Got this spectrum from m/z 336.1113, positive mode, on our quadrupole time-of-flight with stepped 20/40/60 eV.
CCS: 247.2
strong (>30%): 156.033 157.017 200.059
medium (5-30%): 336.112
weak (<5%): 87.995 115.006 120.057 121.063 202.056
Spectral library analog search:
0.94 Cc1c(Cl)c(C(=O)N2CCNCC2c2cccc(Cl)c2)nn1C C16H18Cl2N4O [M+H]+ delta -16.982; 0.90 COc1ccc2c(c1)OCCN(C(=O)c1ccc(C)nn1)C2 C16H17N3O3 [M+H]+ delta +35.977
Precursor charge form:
[M+H]+
Molecular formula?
C16H18ClN3O3
Formula, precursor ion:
C16H19ClN3O3+
Assigned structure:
c1(OC)ccc2c(c1)CN(C(=O)c1nn(C)c(C)c1Cl)CCO2
